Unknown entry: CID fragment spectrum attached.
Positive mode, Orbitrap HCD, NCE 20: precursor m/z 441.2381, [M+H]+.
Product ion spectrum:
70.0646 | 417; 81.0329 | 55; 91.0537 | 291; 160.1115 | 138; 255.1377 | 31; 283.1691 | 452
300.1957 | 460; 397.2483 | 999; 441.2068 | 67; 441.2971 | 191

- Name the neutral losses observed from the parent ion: CO2 (carbon dioxide) to 397.2483
- Formula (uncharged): C25H32N2O5
- Structure, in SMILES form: CCOc1ccc(CCNC(=O)C2CCCN2C(=O)OCc2ccccc2)cc1OCC
- Give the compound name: BENZYL 2-{[2-(3,4-DIETHOXYPHENYL)ETHYL]CARBAMOYL}PYRROLIDINE-1-CARBOXYLATE
